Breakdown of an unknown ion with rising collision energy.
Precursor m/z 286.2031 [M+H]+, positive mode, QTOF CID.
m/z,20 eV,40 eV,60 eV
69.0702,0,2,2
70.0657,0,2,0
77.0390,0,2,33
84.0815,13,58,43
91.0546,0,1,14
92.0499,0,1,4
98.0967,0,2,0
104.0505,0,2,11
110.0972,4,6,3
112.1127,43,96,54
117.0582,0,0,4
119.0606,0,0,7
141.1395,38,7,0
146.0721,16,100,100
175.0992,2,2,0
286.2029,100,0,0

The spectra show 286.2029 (C16H24N5+) as the strongest signal at low energy, with 146.0721 (C8H8N3+) taking its place at high energy.
Elemental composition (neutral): C16H23N5
Which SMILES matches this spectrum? c1(-n2cnnc2CNC2CCN(C)C(C)C2)ccccc1
